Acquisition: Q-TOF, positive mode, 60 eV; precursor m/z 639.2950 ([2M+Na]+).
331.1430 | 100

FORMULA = C19H20N2O2
PRECURSOR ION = C38H40N4NaO4+
